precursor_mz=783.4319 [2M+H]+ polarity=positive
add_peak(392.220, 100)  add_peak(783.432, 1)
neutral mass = 391.2121
formula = C21H25N7O
fragments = 392.220 C21H26N7O+
instrument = Bruker timsTOF Pro 2
collision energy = 20 eV
ccs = 273.8
